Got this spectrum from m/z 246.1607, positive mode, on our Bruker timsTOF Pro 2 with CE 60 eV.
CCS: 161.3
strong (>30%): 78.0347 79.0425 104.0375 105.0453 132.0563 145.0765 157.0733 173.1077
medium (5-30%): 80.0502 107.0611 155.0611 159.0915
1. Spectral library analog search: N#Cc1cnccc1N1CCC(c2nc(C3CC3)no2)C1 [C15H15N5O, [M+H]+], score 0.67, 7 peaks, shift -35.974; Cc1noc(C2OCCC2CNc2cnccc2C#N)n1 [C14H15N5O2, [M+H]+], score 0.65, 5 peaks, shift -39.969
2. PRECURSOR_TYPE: [M+H]+
3. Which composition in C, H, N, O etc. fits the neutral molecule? C14H19N3O
4. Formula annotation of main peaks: 145.0765 C9H9N2+, 132.0563 C7H6N3+, 105.0453 C6H5N2+
5. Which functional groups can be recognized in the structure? alcohol, nitrile, pyridine, pyrrolidine
6. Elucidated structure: CC(C)C1(CO)CCN(c2cnccc2C#N)C1
